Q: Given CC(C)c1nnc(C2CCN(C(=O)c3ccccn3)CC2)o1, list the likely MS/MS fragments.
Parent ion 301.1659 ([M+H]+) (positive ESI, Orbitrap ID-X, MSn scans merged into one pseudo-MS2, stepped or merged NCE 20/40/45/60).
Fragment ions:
strong (>30%): 96.0442 [C5H6NO+] 124.0391 301.1663 [C16H21N4O2+]
medium (5-30%): 51.0229 [C4H3+] 78.0337 [C5H4N+] 82.0648 [C5H8N+]
weak (<5%): 106.0285 [C6H4NO+] 231.1241 [C12H15N4O+]
